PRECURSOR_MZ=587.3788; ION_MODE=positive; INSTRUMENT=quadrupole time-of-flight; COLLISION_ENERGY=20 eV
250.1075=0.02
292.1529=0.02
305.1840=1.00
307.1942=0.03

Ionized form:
[2M+Na]+
What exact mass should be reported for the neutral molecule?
282.1943
What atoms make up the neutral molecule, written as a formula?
C15H26N2O3
Formula, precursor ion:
C30H52N4NaO6+
